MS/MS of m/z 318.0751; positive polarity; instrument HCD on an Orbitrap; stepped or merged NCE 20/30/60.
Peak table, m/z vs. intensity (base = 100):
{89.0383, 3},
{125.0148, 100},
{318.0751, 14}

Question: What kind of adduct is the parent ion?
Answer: [M+H]+
Question: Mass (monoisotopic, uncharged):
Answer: 317.0680
Question: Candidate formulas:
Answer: C14H12ClN5O2 (-0.4 ppm), C11H16Cl2F3N3 (+1.5 ppm), C12H8FN7O3 (+1.8 ppm), C10H21FNO3PS2 (-2.0 ppm), C11H21ClFNO2S2 (-2.5 ppm); 34 CHNOPSFCl formulas within 5 ppm
Question: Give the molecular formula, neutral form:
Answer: C14H12ClN5O2
Question: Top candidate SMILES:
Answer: CC(=O)Cn1cnc2c(nnn2Cc2ccccc2Cl)c1=O
